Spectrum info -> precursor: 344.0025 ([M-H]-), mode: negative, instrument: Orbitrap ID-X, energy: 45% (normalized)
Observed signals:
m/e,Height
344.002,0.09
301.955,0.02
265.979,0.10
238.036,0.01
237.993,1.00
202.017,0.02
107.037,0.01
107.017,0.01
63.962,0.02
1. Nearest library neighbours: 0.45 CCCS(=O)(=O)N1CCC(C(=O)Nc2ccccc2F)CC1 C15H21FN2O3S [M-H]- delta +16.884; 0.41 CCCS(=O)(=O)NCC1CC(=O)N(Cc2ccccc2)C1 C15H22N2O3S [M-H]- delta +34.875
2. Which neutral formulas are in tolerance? C13H6F3NO7 (+0.4 ppm), C13H13Cl2N3O2S (-2.3 ppm), C10H8ClN5O7 (-4.2 ppm); 60 CHNOPSFCl formulas within 5 ppm
3. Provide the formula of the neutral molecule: C13H13Cl2N3O2S
4. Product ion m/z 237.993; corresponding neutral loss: C3H6O2S
5. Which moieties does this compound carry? sulfone; aniline nitrogen; benzene ring; pyrimidine; aryl chloride
6. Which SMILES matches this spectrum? CC(C)S(=O)(=O)c1ccccc1Nc1nc(Cl)ncc1Cl
